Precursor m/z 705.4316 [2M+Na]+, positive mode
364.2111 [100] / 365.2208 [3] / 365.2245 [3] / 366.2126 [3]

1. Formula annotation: C19H27N5O
2. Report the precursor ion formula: C38H54N10NaO2+
3. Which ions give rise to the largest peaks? 364.2111 C19H27N5NaO+
4. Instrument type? Bruker timsTOF Pro 2
5. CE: stepped 20/40/60 eV
6. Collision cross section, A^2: 258.5
